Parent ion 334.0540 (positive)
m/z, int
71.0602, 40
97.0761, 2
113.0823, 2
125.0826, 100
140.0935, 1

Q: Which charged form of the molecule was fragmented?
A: [M+H]+
Q: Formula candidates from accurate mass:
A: C13H17Cl2N3OS (-0.6 ppm), C10H11F4NO7 (-1.3 ppm), C11H13ClFN5O2S (+1.4 ppm), C9H18ClFN3O3PS (-3.5 ppm), C13H16ClNO5S (+8.9 ppm); 86 CHNOPSFCl formulas within 10 ppm
Q: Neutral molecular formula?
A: C11H13ClFN5O2S
Q: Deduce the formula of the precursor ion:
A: C11H14ClFN5O2S+
Q: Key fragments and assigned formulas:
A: 125.0826 C5H9N4+
Q: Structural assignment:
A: CN(C)c1nnc(CNS(=O)(=O)c2cc(Cl)ccc2F)[nH]1
Q: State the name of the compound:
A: 5-chloro-N-{[5-(dimethylamino)-4H-1,2,4-triazol-3-yl]methyl}-2-fluorobenzene-1-sulfonamide
Q: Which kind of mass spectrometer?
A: Bruker timsTOF Pro 2
Q: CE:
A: 40 eV
Q: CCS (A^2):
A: 172.5
